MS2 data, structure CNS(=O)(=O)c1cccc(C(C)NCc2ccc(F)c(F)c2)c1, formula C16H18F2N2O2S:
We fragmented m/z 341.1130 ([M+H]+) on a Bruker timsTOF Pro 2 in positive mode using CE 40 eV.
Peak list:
77.038|12  79.054|17  93.996|21  103.054|37  105.070|100  119.073|4  121.065|4  127.036|45  134.097|13  167.017|5  169.032|23  198.059|17
